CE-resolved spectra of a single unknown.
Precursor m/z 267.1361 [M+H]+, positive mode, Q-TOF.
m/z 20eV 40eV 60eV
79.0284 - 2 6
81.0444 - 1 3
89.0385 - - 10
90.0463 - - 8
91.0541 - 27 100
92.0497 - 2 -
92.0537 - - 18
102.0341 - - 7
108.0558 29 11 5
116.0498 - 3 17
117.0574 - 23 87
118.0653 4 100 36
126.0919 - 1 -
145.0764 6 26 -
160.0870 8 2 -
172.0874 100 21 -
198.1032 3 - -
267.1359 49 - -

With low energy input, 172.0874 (C10H10N3+) is the prominent product ion; with high energy input, 91.0541 (C7H7+) is.
Q: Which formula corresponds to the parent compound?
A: C14H14N6
Q: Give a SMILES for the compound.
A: Cc1cc(CNc2ncccn2)ccc1-n1cncn1
